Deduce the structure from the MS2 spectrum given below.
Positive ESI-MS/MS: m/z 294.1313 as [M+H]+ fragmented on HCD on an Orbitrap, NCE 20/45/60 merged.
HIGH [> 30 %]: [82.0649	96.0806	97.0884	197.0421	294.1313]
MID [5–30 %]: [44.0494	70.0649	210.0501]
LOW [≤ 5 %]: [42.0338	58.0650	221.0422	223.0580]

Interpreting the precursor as [M+H]+ gives M = 294.1313 - 1.0073, i.e. 293.1240 Da.
Elemental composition C19H19NS (+0.7 ppm, RDBE 11), picked from 15 formulas within 5 ppm.
Diagnostic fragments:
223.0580 C15H11S+, loss of C4H9N
210.0501 C14H10S+, loss of C5H10N
197.0421 C13H9S+, loss of C6H11N
97.0884 C6H11N+, loss of C13H9S
96.0806 C6H10N+, loss of C13H10S
82.0649 C5H8N+, loss of C14H12S
70.0649 C4H8N+, loss of C15H12S
58.0650 C3H8N+, loss of C16H12S
44.0494 C2H6N+, loss of C17H14S
To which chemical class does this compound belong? Benzothiopyrans / 1-benzothiopyrans
This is pimethixene (C19H19NS): CN1CCC(=C2c3ccccc3Sc3ccccc32)CC1
